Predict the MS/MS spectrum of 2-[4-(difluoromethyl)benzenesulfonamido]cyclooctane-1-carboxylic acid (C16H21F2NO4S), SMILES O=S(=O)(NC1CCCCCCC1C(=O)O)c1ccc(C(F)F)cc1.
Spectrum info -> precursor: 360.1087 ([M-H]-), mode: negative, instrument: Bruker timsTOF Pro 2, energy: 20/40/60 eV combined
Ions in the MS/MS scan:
              peak                 mz Relative intensity         Annotation
                 1            102.035                 75
                 2            122.042                232
                 3            127.037                 64            C7H5F2-
                 4            190.999                 94         C7H5F2O2S-
                 5            206.010                490        C7H6F2NO2S-
                 6            360.109                999      C16H20F2NO4S-
CCS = 179.3
